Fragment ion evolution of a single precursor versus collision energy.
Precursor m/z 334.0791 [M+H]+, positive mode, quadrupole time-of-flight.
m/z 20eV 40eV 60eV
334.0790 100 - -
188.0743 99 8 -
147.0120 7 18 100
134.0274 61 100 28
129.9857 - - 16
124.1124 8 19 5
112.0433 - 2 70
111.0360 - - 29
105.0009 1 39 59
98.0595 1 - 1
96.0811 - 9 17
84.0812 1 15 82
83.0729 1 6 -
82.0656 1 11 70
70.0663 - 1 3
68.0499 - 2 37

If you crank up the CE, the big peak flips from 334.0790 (C13H18ClFN3O2S+) to 147.0120 (C5H5ClFN2+).
fragments: 188.0743 C8H14NO2S+, 147.0120 C5H5ClFN2+, 134.0274 C4H8NO2S+, 129.9857 C5H2ClFN+, 111.0360 C5H4FN2+, 105.0009 C3H5O2S+, 84.0812 C5H10N+, 82.0656 C5H8N+
formula: C13H17ClFN3O2S
smiles: C1(Nc2ncc(Cl)cc2F)CCN(S(=O)(=O)C2CC2)CC1
